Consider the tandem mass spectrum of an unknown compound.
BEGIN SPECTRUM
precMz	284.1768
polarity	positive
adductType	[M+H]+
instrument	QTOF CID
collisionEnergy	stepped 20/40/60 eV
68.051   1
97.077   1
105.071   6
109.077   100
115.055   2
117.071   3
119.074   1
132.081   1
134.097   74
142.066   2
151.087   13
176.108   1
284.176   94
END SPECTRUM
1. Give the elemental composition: C17H21N3O
2. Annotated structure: Cc1n[nH]c(C)c1CCC(=O)N1CCc2ccccc2C1
